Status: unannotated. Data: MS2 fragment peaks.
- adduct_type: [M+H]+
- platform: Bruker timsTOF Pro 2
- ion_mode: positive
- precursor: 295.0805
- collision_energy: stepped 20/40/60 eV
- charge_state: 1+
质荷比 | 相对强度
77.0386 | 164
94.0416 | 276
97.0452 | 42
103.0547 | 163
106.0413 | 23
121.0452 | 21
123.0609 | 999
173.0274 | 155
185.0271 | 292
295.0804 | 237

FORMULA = C15H15FO3S
NAME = 4-fluoro-2-[(4-methanesulfonylphenoxy)methyl]-1-methylbenzene
SMILES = Cc1ccc(F)cc1COc1ccc(S(C)(=O)=O)cc1
